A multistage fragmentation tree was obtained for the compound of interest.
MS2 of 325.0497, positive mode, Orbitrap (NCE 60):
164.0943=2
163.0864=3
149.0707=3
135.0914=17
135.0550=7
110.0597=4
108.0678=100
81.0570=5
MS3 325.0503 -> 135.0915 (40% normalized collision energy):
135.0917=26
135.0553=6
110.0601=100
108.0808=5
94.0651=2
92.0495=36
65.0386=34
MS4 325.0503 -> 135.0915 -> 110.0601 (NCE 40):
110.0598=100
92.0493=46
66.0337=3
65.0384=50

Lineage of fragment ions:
C15H15Cl2N2O2+ -(C7H4Cl2O2)-> C8H11N2+
Adduct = [M+H]+
Formula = C15H14Cl2N2O2
Smiles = Cc1ccnc(NC(=O)C(C)Oc2ccc(Cl)cc2Cl)c1
Name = 2-(2,4-dichlorophenoxy)-N-(4-methylpyridin-2-yl)propanamide
